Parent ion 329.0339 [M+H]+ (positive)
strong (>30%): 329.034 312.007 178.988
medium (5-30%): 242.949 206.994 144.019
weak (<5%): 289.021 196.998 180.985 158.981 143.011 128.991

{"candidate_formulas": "C11H12ClF3N2O2S (+1.9 ppm), C7H16F3N2O3PS2 (-7.9 ppm), C14H13FO4S2 (+8.2 ppm), C11H18Cl2N2OS2 (+8.7 ppm); 108 CHNOPSFCl formulas within 10 ppm", "formula": "C11H12ClF3N2O2S", "precursor_ion": "C11H13ClF3N2O2S+", "fragments": "312.007 C11H10ClF3NO2S+, 242.949 C7H3ClF3O2S+, 178.988 C7H3ClF3+", "smiles": "NC1CCN(S(=O)(=O)c2ccc(Cl)c(C(F)(F)F)c2)C1", "name": "(3R)-1-[4-chloro-3-(trifluoromethyl)benzenesulfonyl]pyrrolidin-3-amine", "instrument": "Bruker timsTOF Pro 2", "collision_energy": "20/40/60 eV combined", "ccs": "173.1"}
